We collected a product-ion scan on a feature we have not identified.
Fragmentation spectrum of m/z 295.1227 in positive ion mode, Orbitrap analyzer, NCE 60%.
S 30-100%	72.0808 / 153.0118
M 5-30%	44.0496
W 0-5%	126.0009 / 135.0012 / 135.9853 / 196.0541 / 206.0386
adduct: [M+H]+
neutral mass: 294.1150
precursor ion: C13H19N4O2S+
fragments: 153.0118 C6H5N2OS+, 72.0808 C4H10N+, 44.0496 C2H6N+
formula: C13H18N4O2S
rdbe: 7
groups: amide; primary amine; thiophene; pyrimidine
smiles: CCCC(N)C(=O)N(C)Cc1nc(=O)c2sccc2[nH]1
name: 2-amino-N-methyl-N-({4-oxo-3H,4H-thieno[3,2-d]pyrimidin-2-yl}methyl)pentanamide
